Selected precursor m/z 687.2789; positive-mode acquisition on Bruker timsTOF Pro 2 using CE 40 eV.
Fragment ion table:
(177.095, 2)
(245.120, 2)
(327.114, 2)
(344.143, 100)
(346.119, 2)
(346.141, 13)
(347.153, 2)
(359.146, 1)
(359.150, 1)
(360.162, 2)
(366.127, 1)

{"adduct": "[2M+H]+", "formula": "C18H21N3O2S", "smiles": "CC(C)C(=O)Nc1cccc2c1CCCN2C(=O)c1csnc1C"}
